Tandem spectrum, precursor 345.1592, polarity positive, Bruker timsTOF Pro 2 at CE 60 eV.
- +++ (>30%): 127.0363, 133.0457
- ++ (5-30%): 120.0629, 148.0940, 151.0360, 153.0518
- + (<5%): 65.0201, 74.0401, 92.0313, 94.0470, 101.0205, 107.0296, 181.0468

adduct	[M+H]+
formula	C17H20F4N2O
smiles	O=C(NC1CCN(CC(F)F)CC1)C1CC1c1c(F)cccc1F
